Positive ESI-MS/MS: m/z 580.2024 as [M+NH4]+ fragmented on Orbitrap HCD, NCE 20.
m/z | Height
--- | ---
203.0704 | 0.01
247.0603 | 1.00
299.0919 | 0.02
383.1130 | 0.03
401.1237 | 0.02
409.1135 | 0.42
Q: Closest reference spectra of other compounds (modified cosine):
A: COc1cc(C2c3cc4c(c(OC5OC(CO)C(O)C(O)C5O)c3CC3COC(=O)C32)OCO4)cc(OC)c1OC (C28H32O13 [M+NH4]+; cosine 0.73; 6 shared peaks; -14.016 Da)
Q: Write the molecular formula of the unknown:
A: C27H30O13
Q: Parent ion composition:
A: C27H34NO13+
Q: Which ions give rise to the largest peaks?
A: 409.1135 C19H21O10+; 383.1130 C21H19O7+; 247.0603 C13H11O5+
Q: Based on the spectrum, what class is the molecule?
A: Lignans, neolignans and related compounds / Lignan glycosides
Q: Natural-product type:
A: Shikimates and Phenylpropanoids; Lignans; Arylnaphthalene and aryltetralin lignans
Q: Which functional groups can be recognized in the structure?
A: lactone; phenol; alcohol; methoxy; glycoside; benzene ring
Q: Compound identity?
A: alpha-peltatin-beta-D-glucoside
Q: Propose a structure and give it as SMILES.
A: COc1cc(C2c3cc4c(c(OC5OC(CO)C(O)C(O)C5O)c3CC3COC(=O)C32)OCO4)cc(OC)c1O
Q: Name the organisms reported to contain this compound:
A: Podophyllum peltatum
